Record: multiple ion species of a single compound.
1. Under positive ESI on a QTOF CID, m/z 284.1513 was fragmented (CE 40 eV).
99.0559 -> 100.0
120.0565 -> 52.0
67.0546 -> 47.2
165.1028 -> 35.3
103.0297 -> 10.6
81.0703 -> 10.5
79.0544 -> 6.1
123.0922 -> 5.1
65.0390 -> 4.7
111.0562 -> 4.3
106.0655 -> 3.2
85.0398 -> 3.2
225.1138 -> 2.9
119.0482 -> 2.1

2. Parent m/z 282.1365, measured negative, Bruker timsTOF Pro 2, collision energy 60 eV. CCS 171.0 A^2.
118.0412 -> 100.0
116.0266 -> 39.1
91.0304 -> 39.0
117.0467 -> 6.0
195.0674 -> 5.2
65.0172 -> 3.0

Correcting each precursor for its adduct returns 283.1440 from 284.1513 as [M+H]+; 283.1438 from 282.1365 as [M-H]-.
Proposed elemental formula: C15H17N5O
Key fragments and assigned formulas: from the [M+H]+ precursor, 165.1028 C9H13N2O+, 120.0565 C6H6N3+, 103.0297 C6H3N2+, 99.0559 C4H7N2O+, 67.0546 C5H7+
Identify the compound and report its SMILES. Cc1nnc(CC2CCC(Nc3ccc(C#N)cn3)C2)o1
